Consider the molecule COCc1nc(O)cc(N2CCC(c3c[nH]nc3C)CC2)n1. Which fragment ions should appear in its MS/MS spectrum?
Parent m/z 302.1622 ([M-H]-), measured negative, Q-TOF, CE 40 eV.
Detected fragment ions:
s [over 30%]: 166.062 [C7H8N3O2-]	180.078 [C8H10N3O2-]	272.151 [C14H18N5O-]	287.138 [C14H17N5O2-]	302.163 [C15H20N5O2-]
m [5 to 30%]: 81.046 [C4H5N2-]	107.062 [C6H7N2-]	123.043	133.076 [C8H9N2-]	136.051 [C6H6N3O-]	150.065 [C7H8N3O-]	154.062 [C6H8N3O2-]	164.047 [C7H6N3O2-]	164.120 [C9H14N3-]	188.119 [C11H14N3-]	286.133 [C14H16N5O2-]
CCS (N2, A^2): 182.6
